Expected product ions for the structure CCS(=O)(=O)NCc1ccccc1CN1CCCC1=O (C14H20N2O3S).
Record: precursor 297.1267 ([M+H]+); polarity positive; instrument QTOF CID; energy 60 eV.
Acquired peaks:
        mass    Intensity   assignment
      77.040           30        C6H5+
      79.055           24        C6H7+
      91.055            7        C7H7+
      93.071            2        C7H9+
     103.055           23        C8H7+
     105.070          100        C8H9+
     117.058            5       C8H7N+
     118.066           21       C8H8N+
     120.081            2      C8H10N+
     144.082            3     C10H10N+
     156.081            2     C11H10N+
